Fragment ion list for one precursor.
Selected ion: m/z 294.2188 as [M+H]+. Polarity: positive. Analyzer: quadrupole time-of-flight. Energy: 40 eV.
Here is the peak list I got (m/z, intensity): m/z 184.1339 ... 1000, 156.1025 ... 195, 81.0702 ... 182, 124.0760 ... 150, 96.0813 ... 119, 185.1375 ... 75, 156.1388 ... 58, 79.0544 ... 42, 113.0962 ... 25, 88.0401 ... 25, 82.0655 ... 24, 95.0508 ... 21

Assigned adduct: [M+H]+. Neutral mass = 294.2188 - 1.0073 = 293.2115 Da.
Of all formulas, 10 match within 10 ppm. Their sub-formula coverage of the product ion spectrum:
C9H27N9S +1.7 ppm, 79%
C16H27N3O2 +4.1 ppm, 95%
C11H25F2N7 -8.3 ppm, 17%
C9H24FN9O +9.3 ppm, 21%
C21H27N -9.6 ppm, 19%
Given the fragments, C16H27N3O2 is the most plausible formula (+4.1 ppm; RDBE 5).
Fragment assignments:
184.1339 C10H18NO2+, loss of C6H10N2
156.1388 C9H18NO+, loss of C7H10N2O
156.1025 C8H14NO2+, loss of C8H14N2
124.0760 C7H10NO+, loss of C9H18N2O
96.0813 C6H10N+, loss of C10H18N2O2
81.0702 C6H9+, loss of C10H19N3O2
79.0544 C6H7+, loss of C10H21N3O2
Which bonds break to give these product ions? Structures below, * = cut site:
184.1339 *CCC(=O)N1CCC(COC)CC1
156.1388 *CCC(=O)N1CCC(C*)CC1
156.1025 *C(=O)N1CCC(COC)CC1
96.0813 *CC1CCN(*)CC1
Structure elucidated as O=C(CCn1ccnc1C(C)C)N1CCC(COC)CC1; its formula is C16H27N3O2.
